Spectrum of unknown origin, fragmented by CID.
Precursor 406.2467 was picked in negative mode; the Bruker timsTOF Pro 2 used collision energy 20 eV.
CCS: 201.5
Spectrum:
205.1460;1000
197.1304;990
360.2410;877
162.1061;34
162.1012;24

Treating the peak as [M+HCOO]- leaves a neutral of 406.2467 - 44.9982 = 361.2485 Da.
A 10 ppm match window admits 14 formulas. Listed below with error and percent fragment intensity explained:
C19H31N5O2 +2.0 ppm, 100%
C17H36N3O3P -2.6 ppm, 100%
C18H36ClN3O2 -3.1 ppm, 100%
C14H29F2N9 -8.0 ppm, 100%
C17H30F3N5 +8.8 ppm, 100%
C14H29F2N9 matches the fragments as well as C19H31N5O2; still, the formula is C19H31N5O2 (+2.0 ppm, RDBE 7).
Which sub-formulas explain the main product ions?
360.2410 C19H30N5O2-, loss of formic acid from the adduct (CH2O2)
205.1460 C11H17N4-, loss of C9H15NO4
197.1304 C10H17N2O2-, loss of C10H15N3O2
Cleaved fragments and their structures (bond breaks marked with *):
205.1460 *N1CCn2c(C3CCCC3)nnc2C1C
The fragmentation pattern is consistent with CCC(C)C(NC(C)=O)C(=O)N1CCn2c(C3CCCC3)nnc2C1C, formula C19H31N5O2.
